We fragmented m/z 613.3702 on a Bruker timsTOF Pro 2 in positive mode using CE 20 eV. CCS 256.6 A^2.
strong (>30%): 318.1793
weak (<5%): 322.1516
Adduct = [2M+Na]+
Formula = C15H25N3O3
Fragments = 318.1793 C15H25N3NaO3+
